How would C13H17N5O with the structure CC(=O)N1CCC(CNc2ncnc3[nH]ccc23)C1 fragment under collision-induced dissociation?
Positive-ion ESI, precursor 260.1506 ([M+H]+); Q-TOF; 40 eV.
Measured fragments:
+, below 5%	134.058 159.068 [C8H7N4+] 187.100 [C10H11N4+]
++, 5-30%	118.040 [C6H4N3+] 120.056 [C6H6N3+] 135.067 [C6H7N4+] 158.072 [C9H8N3+] 173.083 [C9H9N4+] 189.114 [C10H13N4+] 201.114 [C11H13N4+] 218.140 [C11H16N5+] 260.150 [C13H18N5O+]
+++, above 30% of base peak	84.081 [C5H10N+] 147.067 [C7H7N4+]
